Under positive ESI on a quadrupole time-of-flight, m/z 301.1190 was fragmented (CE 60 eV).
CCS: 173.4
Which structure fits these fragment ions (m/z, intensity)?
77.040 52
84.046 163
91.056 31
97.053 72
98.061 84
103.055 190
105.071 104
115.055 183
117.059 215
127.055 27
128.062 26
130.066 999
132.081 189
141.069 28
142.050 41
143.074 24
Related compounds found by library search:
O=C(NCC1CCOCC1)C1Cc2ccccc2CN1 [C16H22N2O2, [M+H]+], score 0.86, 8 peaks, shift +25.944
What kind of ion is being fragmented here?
[M+H]+
Neutral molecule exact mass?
300.1110
Identify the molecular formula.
C16H16N2O4
Product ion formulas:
132.081 C9H10N+; 130.066 C9H8N+; 117.059 C8H7N+; 115.055 C9H7+; 103.055 C8H7+
Characteristic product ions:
91.056 = benzyl/tropylium, 77.040 = phenyl
Annotation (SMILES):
Cc1nc(C)c(C(=O)N2Cc3ccccc3CC2C(=O)O)o1
